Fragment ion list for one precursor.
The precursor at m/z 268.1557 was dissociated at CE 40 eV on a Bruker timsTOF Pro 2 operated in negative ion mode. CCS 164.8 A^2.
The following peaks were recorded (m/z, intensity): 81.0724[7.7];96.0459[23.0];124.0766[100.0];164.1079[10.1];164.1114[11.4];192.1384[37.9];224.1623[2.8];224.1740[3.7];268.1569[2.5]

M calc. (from [M-H]-): 268.1557 + 1.0073 = 269.1630 Da
Of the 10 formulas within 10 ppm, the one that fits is C14H23NO4 (+1.0 ppm, RDBE 4).
The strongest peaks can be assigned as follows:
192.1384 C12H18NO-, loss of C2H4O3
164.1079 C10H14NO-, loss of C4H8O3
124.0766 C7H10NO-, loss of C7H12O3
96.0459 C5H6NO-, loss of C9H16O3
81.0724 C6H9-, loss of C8H13NO4
Bond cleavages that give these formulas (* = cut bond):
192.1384 *CCC1(C(=O)N2CCC(*)(C)C2)CCC1
164.1079 *C1(C)CCN(C(=O)C2(*)CCC2)C1
81.0724 *CCC1(*)CCC1
Verdict: 1-[1-(2-methoxyethyl)cyclobutanecarbonyl]-3-methylpyrrolidine-3-carboxylic acid, formula C14H23NO4, SMILES COCCC1(C(=O)N2CCC(C)(C(=O)O)C2)CCC1.
